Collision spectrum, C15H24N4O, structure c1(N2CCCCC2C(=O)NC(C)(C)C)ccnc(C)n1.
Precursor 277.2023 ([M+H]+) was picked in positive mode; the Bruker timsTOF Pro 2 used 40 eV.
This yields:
peak_mz: 277.2030; 221.1402; 204.1137; 194.1293; 177.1267; 176.1192; 162.1037; 149.0954; 148.0878; 136.0878; 135.0796; 134.0718; 123.0801; 110.0720; 94.0531; 84.0809
rel. int.: 272; 999; 119; 151; 988; 734; 106; 247; 281; 204; 69; 94; 157; 73; 222; 76
ion: C15H25N4O+; C11H17N4O+; C11H14N3O+; -; -; C10H14N3+; C9H12N3+; C10H13O+; C8H10N3+; C7H10N3+; C9H11O+; C7H8N3+; C8H11O+; C5H8N3+; C5H6N2+; C5H10N+
Ion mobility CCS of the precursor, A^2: 169.6
